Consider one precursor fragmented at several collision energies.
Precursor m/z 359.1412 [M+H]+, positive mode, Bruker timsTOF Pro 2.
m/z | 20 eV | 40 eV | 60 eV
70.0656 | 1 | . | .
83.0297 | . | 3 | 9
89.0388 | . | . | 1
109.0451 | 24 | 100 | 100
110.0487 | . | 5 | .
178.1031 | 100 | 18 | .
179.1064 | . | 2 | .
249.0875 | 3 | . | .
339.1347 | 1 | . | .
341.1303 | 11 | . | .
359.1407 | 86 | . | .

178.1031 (C11H13FN+) rules the low-energy spectrum, and 109.0451 (C7H6F+) rules the high-energy one.
{"fragments": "341.1303 C19H18FN2O3+, 178.1031 C11H13FN+, 109.0451 C7H6F+", "formula": "C19H19FN2O4", "smiles": "O=C(O)c1cc(NC(=O)C2CCCN2Cc2ccc(F)cc2)ccc1O"}
